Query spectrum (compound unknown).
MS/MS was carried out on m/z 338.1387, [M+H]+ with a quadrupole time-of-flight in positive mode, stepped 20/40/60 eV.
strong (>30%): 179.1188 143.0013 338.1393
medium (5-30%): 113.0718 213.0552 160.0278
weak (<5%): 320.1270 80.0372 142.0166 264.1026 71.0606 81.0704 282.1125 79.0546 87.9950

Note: [M+H]+ assumed; M = 338.1387 - 1.0073 = 337.1314 Da.
At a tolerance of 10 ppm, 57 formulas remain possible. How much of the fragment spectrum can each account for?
C10H17F2N7O4 +1.2 ppm, 100%
C12H23N3O6S +2.0 ppm, 100%
C13H19N7O2S -2.0 ppm, 100%
C15H20ClN5O2 +2.6 ppm, 100%
Equally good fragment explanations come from C15H20ClN5O2 and C10H17F2N7O4. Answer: C15H20ClN5O2, with +2.6 ppm error and RDBE 8.
Candidate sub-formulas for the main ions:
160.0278 C5H7ClN3O+, loss of C10H14N2O
143.0013 C5H4ClN2O+, loss of C10H17N3O
113.0718 C5H9N2O+, loss of C10H12ClN3O
Best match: CCc1nnc(CC2CCC(NC(=O)c3nn(C)cc3Cl)C2)o1 [C15H20ClN5O2]
